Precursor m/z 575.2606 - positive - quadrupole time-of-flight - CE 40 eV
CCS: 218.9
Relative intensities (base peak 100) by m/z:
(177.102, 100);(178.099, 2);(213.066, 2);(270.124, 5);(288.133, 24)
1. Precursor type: [2M+H]+
2. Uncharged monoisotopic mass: 287.1270
3. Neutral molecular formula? C15H17N3O3
4. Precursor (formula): C30H35N6O6+
5. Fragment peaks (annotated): 288.133 C15H18N3O3+; 270.124 C15H16N3O2+; 177.102 C10H13N2O+
6. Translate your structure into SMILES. C1(=O)CCCN1c1ccccc1NC(=O)C1CCC(=O)N1
